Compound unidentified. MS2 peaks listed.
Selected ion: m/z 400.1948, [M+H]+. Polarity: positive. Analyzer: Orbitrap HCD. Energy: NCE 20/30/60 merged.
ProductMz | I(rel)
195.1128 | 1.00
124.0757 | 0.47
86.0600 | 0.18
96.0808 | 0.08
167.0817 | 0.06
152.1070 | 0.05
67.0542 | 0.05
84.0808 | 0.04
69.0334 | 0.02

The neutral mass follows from [M+H]+ as 400.1948 - 1.0073 = 399.1875 Da.
Tolerance 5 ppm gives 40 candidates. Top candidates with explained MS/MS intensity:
C18H24F3N5O2 -1.7 ppm, 100%
C15H25N7O6 +2.2 ppm, 100%
C13H27F2N7O3S +2.8 ppm, 100%
C19H28F2N3O2P -3.0 ppm, 100%
C15H25F4N5O3 -4.6 ppm, 100%
C15H25N7O6 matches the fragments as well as C18H24F3N5O2; still, the formula is C18H24F3N5O2 (-1.7 ppm, RDBE 8).
MS2 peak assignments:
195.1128 C10H15N2O2+, loss of C8H10F3N3
167.0817 C8H11N2O2+, loss of C10H14F3N3
152.1070 C9H14NO+, loss of C9H11F3N4O
124.0757 C7H10NO+, loss of C11H15F3N4O
96.0808 C6H10N+, loss of C12H15F3N4O2
86.0600 C4H8NO+, loss of C14H17F3N4O
67.0542 C5H7+, loss of C13H18F3N5O2
What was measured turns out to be O=C(Nc1cn(CC(F)(F)F)nc1C1CC1)N1CCC(N2CCCC2=O)CC1, i.e. C18H24F3N5O2.
